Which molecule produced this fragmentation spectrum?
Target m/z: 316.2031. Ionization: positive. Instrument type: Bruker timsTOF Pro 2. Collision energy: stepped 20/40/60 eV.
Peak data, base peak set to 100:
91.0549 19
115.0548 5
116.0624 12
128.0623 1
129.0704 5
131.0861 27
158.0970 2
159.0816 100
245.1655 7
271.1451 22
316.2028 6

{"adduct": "[M+H]+", "formula": "C18H25N3O2", "smiles": "CCNC(=O)N1CCC(NC(=O)c2ccc(C)c3c2CCC3)C1"}
